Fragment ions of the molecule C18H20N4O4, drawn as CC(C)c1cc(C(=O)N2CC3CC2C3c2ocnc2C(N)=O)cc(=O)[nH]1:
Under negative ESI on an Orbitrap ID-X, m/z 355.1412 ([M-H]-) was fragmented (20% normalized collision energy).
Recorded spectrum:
-----
> 41.998 , 3 [CNO-]
> 83.025 , 3 [C3H3N2O-]
> 125.035 , 4 [C5H5N2O2-]
> 132.045 , 5 [C8H6NO-]
> 175.051 , 4 [C9H7N2O2-]
> 179.082 , 10 [C9H11N2O2-]
> 203.083 , 4 [C11H11N2O2-]
> 204.077 , 3 [C10H10N3O2-]
> 205.098 , 9 [C11H13N2O2-]
> 227.119 , 4 [C14H15N2O-]
> 229.098 , 11 [C13H13N2O2-]
> 241.098 , 7
> 267.113 , 6
> 271.109 , 12
> 284.140 , 5 [C16H18N3O2-]
> 285.125 , 7
> 312.135 , 100 [C17H18N3O3-]
> 328.131 , 4 [C17H18N3O4-]
> 355.141 , 37 [C18H19N4O4-]
-----
